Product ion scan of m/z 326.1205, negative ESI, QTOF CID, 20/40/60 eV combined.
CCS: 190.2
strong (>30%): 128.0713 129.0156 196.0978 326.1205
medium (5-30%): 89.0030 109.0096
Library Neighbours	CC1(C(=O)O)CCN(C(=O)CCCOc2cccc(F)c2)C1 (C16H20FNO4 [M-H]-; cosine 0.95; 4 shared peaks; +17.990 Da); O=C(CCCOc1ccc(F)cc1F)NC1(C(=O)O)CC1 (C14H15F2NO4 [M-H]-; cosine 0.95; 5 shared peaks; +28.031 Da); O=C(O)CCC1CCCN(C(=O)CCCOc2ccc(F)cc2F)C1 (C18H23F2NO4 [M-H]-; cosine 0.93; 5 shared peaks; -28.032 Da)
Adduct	[M-H]-
Candidate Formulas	C16H19F2NO4 (-1.3 ppm), C12H21N7S2 (-6.8 ppm), C13H23ClFNO5 (+8.9 ppm); 47 CHNOPSFCl formulas within 10 ppm
Formula	C16H19F2NO4
Smiles	C1(C(=O)O)CCN(C(=O)CCCOc2ccc(F)cc2F)CC1
Name	1-[4-(2,4-difluorophenoxy)butanoyl]piperidine-4-carboxylic acid
